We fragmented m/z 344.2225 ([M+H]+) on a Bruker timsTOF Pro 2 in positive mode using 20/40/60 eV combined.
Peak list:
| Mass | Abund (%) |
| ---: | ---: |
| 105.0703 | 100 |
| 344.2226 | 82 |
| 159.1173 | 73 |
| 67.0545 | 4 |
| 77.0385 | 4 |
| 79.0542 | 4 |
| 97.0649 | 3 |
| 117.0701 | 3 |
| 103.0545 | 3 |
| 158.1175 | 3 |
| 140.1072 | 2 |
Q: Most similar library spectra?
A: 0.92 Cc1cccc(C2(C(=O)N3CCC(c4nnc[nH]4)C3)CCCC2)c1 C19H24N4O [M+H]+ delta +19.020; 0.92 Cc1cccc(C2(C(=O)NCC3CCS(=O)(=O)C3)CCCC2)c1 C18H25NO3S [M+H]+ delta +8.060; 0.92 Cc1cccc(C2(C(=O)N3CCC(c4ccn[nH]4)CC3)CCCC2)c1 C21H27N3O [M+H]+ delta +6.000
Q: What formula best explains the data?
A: C21H29NO3
Q: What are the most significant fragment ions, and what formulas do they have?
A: 159.1173 C12H15+, 105.0703 C8H9+, 67.0545 C5H7+
Q: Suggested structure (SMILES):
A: Cc1ccccc1C1(C(=O)N2CCOC3(CCOCC3)C2)CCCC1
Q: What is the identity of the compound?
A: 4-[1-(2-methylphenyl)cyclopentanecarbonyl]-1,9-dioxa-4-azaspiro[5.5]undecane
